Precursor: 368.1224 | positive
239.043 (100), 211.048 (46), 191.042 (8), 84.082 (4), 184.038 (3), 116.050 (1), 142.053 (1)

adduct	[M+H]+
candidate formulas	C13H18N7O4P (-1.8 ppm), C17H16F3N3O3 (+2.0 ppm), C15H13N9O3 (+2.7 ppm), C13H23Cl2N5O3 (-7.3 ppm); 106 CHNOPSFCl formulas within 10 ppm
formula	C17H16F3N3O3
smiles	O=C(O)C1CCCCN1C(=O)c1cccc(-n2ccc(C(F)(F)F)n2)c1
name	(2R)-1-{3-[3-(trifluoromethyl)-1H-pyrazol-1-yl]benzoyl}piperidine-2-carboxylic acid
instrument	Bruker timsTOF Pro 2
collision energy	40 eV
ccs	183.8
